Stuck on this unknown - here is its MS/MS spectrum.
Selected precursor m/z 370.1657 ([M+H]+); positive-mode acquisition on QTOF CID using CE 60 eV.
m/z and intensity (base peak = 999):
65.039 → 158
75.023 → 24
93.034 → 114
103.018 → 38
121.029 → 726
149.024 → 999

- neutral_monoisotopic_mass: 369.1576
- The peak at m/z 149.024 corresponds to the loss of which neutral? C13H19NO2
- Deduce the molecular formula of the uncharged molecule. C21H23NO5
- Structure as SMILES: CCOc1ccccc1OC1CCN(C(=O)c2ccc(C(=O)O)cc2)CC1
